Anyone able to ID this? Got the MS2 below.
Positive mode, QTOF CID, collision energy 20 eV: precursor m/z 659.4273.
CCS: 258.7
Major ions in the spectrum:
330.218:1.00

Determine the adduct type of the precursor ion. [2M+H]+. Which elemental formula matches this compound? C19H27N3O2. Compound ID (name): 1-cycloheptyl-1-methyl-3-[(2-oxo-1,2,3,4-tetrahydroquinolin-4-yl)methyl]urea. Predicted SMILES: C1CCCCC(N(C)C(=O)NCC2CC(=O)Nc3ccccc32)C1.
